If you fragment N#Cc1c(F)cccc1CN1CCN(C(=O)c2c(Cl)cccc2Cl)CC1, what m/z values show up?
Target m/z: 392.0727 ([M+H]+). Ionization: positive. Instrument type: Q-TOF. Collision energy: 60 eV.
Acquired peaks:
108.984:14[C6H2Cl+] 134.040:3[C8H5FN+] 144.961:51[C6H3Cl2+] 172.956:100[C7H3Cl2O+]
